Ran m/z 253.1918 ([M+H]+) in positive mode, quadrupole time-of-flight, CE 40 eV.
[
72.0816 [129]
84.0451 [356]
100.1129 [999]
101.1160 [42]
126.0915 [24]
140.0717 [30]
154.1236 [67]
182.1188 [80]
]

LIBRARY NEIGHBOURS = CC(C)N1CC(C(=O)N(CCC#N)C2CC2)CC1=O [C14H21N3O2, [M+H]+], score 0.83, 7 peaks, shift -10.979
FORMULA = C14H24N2O2
PRECURSOR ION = C14H25N2O2+
GROUPS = amide; lactam
SMILES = CCCN(C(=O)C1CC(=O)N(C(C)C)C1)C1CC1
